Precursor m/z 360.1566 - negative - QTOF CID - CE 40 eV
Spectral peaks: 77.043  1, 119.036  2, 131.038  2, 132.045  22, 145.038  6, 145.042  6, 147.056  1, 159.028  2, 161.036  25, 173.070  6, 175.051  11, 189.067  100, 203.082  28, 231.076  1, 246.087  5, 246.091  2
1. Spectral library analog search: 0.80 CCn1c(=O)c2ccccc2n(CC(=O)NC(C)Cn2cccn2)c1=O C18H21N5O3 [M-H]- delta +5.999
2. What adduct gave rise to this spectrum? [M-H]-
3. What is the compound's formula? C18H23N3O5
4. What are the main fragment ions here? 246.087 C12H12N3O3-, 203.082 C11H11N2O2-, 189.067 C10H9N2O2-, 175.051 C9H7N2O2-, 161.036 C8H5N2O2-, 145.042 C8H5N2O-
5. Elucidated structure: CCn1c(=O)c2ccccc2n(CC(=O)NCCC(=O)OC(C)C)c1=O
